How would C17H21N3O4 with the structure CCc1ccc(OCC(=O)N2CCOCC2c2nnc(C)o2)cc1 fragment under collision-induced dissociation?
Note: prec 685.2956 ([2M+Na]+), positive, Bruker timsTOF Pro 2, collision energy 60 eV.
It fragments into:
(120.0297 13)
(175.0751 7) <C11H11O2+>
(192.0744 5) <C7H11N3NaO2+>
(204.0755 4) <C8H11N3NaO2+>
(232.0690 4) <C9H11N3NaO3+>
(233.0787 2)
(354.1436 100) <C17H21N3NaO4+>
CCS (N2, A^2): 252.2
